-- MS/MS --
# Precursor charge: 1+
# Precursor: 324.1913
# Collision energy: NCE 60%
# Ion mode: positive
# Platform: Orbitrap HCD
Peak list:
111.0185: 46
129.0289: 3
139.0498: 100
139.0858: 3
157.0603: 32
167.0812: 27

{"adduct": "[M+H]+", "formula": "C16H25N3O4", "fragments": "167.0812 C8H11N2O2+; 139.0858 C7H11N2O+; 139.0498 C6H7N2O2+", "smiles": "CCOC(=O)C1CCN(C(=O)c2cn(CC)nc2OCC)CC1"}
